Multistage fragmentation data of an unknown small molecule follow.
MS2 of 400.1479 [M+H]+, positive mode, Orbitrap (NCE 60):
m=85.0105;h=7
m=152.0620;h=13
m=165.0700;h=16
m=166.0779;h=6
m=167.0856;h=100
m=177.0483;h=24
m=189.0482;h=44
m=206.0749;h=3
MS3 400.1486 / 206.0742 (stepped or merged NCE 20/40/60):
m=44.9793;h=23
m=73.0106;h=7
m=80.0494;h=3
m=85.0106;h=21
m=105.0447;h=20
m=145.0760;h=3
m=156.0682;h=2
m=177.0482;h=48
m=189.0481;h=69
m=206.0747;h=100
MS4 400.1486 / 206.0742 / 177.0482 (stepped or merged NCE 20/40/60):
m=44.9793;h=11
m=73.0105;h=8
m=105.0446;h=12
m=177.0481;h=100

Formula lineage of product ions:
C24H22N3OS+, minus C14H10O gives C10H12N3S+, minus CH3N gives C9H9N2S+
FORMULA	C24H21N3OS
SMILES	C(Cc1csc(-c2ccccn2)n1)NC(=O)C(c1ccccc1)c1ccccc1
